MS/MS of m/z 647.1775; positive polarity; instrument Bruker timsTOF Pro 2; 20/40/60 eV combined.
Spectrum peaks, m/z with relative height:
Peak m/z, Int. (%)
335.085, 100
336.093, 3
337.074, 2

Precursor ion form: [2M+Na]+. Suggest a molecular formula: C14H17FN2O3S.
